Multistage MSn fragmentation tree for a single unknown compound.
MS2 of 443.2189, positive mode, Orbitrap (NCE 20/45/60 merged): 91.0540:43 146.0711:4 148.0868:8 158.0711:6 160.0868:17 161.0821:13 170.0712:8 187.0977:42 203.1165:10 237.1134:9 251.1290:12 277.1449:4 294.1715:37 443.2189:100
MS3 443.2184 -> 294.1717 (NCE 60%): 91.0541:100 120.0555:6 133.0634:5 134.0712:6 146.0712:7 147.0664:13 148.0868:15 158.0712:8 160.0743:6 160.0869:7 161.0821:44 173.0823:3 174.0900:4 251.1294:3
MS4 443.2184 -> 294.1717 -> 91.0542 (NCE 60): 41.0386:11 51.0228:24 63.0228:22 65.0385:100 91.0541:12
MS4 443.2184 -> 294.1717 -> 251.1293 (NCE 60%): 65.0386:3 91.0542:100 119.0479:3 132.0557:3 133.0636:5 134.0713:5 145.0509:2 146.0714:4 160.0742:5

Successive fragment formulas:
C25H27N6O2+ -(C8H7NO2)-> C17H20N5+ -(C10H13N5)-> C7H7+
C25H27N6O2+ -(C8H7NO2)-> C17H20N5+ -(C2H5N)-> C15H15N4+
ADDUCT: [M+H]+
FORMULA: C25H26N6O2
SMILES: N(C(=O)N1CCC2(C1)Nc1cccnc1N=C2NCc1ccccc1)c1ccc(OC)cc1
